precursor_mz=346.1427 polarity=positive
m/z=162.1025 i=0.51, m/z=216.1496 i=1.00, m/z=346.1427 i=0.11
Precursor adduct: [M+H]+
Formula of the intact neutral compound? C17H20ClN5O
State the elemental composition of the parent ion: C17H21ClN5O+
Note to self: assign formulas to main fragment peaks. 216.1496 C13H18N3+; 162.1025 C9H12N3+
RDBE: 10
SMILES: Clc1cnc(OC2CCN(c3ncnc4c3CCCC4)CC2)nc1
MS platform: Orbitrap ID-X
CE: NCE 30
